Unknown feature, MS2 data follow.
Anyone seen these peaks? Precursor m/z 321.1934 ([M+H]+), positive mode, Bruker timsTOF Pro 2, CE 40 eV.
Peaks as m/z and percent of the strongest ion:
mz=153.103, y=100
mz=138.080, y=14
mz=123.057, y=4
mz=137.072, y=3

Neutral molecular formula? C16H24N4O3. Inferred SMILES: CCc1nn(C)c(OC)c1CN1C(=O)C2CCCCCN2C1=O.
